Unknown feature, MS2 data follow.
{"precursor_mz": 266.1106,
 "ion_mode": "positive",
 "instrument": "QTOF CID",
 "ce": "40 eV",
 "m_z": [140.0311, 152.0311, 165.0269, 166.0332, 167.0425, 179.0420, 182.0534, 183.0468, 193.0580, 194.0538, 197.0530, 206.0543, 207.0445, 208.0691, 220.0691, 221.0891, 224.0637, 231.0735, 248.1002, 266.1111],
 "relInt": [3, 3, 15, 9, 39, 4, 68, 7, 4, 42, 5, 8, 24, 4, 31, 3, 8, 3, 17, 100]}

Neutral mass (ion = [M+H]+): 266.1106 - 1.0073 = 265.1033 Da.
16 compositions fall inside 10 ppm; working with C13H13F2N3O (+2.5 ppm; RDBE 8).
Formulas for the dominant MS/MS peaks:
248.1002 C13H12F2N3+, loss of water (H2O)
224.0637 C10H8F2N3O+, loss of C3H6
220.0691 C11H8F2N3+, loss of C2H6O
206.0543 C10H6F2N3+, loss of C3H8O
194.0538 C9H6F2N3+, loss of C4H8O
182.0534 C8H6F2N3+, loss of C5H8O
167.0425 C8H5F2N2+, loss of C5H9NO
166.0332 C8H4F2N2+, loss of C5H10NO
165.0269 C8H3F2N2+, loss of C5H11NO
Fragment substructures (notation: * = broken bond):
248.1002 *C1CCCN(c2ncnc3cc(F)c(F)cc23)C1
224.0637 *C(O)CN(*)c1ncnc2cc(F)c(F)cc12
182.0534 *N(*)c1ncnc2cc(F)c(F)cc12
167.0425 *c1ncnc2cc(F)c(F)cc12
What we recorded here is 1-(6,7-difluoroquinazolin-4-yl)piperidin-3-ol, with formula C13H13F2N3O and SMILES OC1CCCN(c2ncnc3cc(F)c(F)cc23)C1.
